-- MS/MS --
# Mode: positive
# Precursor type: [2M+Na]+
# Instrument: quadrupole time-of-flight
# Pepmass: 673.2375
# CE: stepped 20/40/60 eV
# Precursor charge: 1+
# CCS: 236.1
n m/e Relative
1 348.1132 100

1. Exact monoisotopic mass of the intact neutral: 325.1238
2. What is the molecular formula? C15H17F2N3O3
